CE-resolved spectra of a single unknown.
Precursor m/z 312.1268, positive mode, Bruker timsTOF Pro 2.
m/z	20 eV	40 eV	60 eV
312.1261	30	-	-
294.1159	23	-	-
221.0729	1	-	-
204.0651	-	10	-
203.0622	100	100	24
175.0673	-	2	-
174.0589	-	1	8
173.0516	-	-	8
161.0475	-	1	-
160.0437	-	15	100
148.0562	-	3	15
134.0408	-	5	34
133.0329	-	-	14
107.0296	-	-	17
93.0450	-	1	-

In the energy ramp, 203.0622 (C11H8FN2O+) starts as the base peak and 160.0437 (C9H5FN2+) ends as it.
{"adduct": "[M+H]+", "fragments": "294.1159 C16H13FN5+; 203.0622 C11H8FN2O+; 160.0437 C9H5FN2+", "formula": "C16H14FN5O", "name": "1-(4-fluorophenyl)-5-methyl-N-[(pyrazin-2-yl)methyl]-1H-pyrazole-3-carboxamide", "smiles": "Cc1cc(C(=O)NCc2cnccn2)nn1-c1ccc(F)cc1"}
